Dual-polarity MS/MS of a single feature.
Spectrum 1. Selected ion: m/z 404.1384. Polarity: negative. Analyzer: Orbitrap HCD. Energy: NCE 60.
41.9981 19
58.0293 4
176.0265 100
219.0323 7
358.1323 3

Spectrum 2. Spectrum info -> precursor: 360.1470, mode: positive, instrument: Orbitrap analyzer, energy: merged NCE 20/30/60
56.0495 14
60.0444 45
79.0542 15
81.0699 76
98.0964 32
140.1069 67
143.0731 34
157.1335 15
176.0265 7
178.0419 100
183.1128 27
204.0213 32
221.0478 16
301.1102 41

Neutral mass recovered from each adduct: 359.1402 from 404.1384 as [M+HCOO]-, 359.1397 from 360.1470 as [M+H]+.
{"formula": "C19H22ClN3O2", "fragments": "from the [M+HCOO]- precursor, 358.1323 C19H21ClN3O2-, 219.0323 C11H8ClN2O-, 176.0265 C10H7ClN-, 58.0293 C2H4NO-, 41.9981 CNO-", "smiles": "CC(=O)NC1CCC(NC(=O)c2cc(-c3ccc(Cl)cc3)c[nH]2)CC1"}
